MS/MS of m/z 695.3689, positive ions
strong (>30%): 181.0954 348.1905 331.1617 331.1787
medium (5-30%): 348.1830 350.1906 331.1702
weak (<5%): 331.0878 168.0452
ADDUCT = [2M+H]+
FORMULA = C16H24F3N3O2
PRECURSOR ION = C32H49F6N6O4+
FRAGMENTS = 181.0954 C7H12F3N2+
RDBE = 5
GROUPS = amide, urea, pyrrolidine, trifluoromethyl
SMILES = C12(C(N)=O)CCCC1CN(C(=O)NC(C1CCCC1)C(F)(F)F)C2
INSTRUMENT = Bruker timsTOF Pro 2
COLLISION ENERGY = 40 eV
CCS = 253.8
